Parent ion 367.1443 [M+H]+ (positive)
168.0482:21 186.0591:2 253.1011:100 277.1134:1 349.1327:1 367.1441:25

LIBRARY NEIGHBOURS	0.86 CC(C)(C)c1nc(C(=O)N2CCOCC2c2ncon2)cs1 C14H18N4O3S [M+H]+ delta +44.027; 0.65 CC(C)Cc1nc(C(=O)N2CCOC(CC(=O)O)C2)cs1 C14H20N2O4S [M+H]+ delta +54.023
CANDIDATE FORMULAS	C11H25F2N2O7P (+0.8 ppm), C16H22N4O4S (+2.3 ppm), C16H22F4N2OS (-5.1 ppm); 93 CHNOPSFCl formulas within 10 ppm
FORMULA	C16H22N4O4S
PRECURSOR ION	C16H23N4O4S+
FRAGMENTS	253.1011 C12H17N2O2S+; 168.0482 C8H10NOS+
GROUPS	amide, methoxy, morpholine, thiazole
SMILES	COCc1nc(C2COCCN2C(=O)c2csc(C(C)(C)C)n2)no1
INSTRUMENT	Bruker timsTOF Pro 2
COLLISION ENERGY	20 eV
CCS	182.7
